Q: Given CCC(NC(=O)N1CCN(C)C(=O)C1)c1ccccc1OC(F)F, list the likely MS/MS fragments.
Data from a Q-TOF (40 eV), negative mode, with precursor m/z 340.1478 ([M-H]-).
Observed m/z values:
30-100%: [156.0768 [C6H10N3O2-] / 133.0654 [C9H9O-] / 93.0350 [C6H5O-]]
5-30%: [166.0625 [C7H8N3O2-] / 159.0454 [C10H7O2-] / 113.0709 [C5H9N2O-] / 111.0557 [C5H7N2O-] / 109.0411 [C5H5N2O-]]
0-5%: [158.0620 / 139.0496 [C6H7N2O2-] / 122.0380]
CCS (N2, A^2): 177.2
